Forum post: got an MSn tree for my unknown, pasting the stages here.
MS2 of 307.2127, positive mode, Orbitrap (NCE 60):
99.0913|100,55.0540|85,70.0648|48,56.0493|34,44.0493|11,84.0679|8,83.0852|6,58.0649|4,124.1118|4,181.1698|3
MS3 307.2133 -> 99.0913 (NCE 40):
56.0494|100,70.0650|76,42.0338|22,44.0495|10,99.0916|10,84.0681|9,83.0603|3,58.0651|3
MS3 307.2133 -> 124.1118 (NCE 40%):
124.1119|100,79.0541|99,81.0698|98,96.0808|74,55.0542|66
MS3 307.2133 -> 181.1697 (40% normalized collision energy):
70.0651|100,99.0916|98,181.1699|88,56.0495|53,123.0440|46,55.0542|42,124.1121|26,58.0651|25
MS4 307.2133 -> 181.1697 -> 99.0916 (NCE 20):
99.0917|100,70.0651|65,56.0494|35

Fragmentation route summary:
C16H27N4O2+ -(C11H16N2O2)-> C5H11N2+
C16H27N4O2+ -(C8H13N3O2)-> C8H14N+
C16H27N4O2+ -(C5H6N2O2)-> C11H21N2+ -(C6H10)-> C5H11N2+
1. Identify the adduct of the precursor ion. [M+H]+
2. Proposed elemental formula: C16H26N4O2
3. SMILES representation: Cc1cc(NC(=O)CN2CCN(CC3(C)CCC3)CC2)no1
